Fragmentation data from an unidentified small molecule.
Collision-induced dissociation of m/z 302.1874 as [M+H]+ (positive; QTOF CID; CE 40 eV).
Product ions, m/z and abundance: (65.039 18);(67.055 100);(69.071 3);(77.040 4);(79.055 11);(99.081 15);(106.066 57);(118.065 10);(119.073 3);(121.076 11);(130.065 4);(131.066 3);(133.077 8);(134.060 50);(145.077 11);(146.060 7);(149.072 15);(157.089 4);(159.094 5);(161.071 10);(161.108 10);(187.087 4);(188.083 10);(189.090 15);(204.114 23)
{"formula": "C17H23N3O2", "smiles": "c1cc(-c2nc(CC)no2)cc(NC(COC)C2CC2)c1C"}
